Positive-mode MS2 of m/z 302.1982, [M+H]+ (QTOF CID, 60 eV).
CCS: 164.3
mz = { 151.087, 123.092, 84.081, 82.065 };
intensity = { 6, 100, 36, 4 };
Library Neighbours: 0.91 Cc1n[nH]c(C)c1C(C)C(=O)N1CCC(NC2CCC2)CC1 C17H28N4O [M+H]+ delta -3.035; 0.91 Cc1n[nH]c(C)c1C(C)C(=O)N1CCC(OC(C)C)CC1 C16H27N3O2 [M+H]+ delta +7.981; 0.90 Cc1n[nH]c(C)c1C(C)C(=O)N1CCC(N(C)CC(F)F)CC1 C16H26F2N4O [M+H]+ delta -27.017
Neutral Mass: 301.1903
Formula: C16H23N5O
Diagnostic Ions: 84.081 = tetrahydropyridinium (piperidine type)
Name: 1-[3-(1H-imidazol-1-yl)piperidin-1-yl]-2-(1,3,5-trimethyl-1H-pyrazol-4-yl)ethan-1-one
Smiles: Cc1nn(C)c(C)c1CC(=O)N1CCCC(n2ccnc2)C1
